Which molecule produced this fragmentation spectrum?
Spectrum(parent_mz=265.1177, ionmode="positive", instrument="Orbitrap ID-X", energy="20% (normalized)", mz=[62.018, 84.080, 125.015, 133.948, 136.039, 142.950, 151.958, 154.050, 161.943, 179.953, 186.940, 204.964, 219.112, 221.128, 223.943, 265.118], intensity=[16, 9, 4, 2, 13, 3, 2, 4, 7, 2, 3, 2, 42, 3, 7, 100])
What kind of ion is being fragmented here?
[M+H]+
Elemental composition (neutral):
C13H16N2O4
Structure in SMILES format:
Cn1ccc(C(=O)N2CCCCC2C(=O)O)cc1=O
